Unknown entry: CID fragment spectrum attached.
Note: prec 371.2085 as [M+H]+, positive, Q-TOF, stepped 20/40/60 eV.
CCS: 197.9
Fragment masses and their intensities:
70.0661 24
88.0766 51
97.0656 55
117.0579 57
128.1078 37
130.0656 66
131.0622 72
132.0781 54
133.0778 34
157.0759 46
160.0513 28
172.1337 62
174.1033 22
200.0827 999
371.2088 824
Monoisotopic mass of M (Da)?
370.2005
What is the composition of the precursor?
C20H27N4O3+
For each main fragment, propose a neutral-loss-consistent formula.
200.0827 C11H10N3O+, 172.1337 C9H18NO2+, 157.0759 C10H9N2+, 128.1078 C7H14NO+, 97.0656 C6H9O+, 88.0766 C4H10NO+
What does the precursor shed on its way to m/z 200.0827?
C9H17NO2
What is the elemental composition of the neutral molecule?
C20H26N4O3
Structure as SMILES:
Cc1cc(NC(=O)N2CC(C)OC3(CCOC3C)C2)nn1-c1ccccc1
